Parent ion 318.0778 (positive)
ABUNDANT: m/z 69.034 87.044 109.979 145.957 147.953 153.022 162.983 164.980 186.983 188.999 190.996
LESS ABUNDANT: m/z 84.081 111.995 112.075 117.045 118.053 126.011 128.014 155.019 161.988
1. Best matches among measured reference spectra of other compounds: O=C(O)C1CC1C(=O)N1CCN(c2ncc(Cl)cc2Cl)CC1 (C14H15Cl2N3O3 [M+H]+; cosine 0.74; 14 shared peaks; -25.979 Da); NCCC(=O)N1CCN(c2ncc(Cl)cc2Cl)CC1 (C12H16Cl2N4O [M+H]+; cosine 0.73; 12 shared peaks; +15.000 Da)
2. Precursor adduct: [M+H]+
3. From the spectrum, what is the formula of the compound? C13H17Cl2N3O2
4. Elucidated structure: O=C(O)CCCN1CCN(c2ncc(Cl)cc2Cl)CC1
5. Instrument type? Bruker timsTOF Pro 2
6. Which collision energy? 60 eV
7. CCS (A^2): 171.6
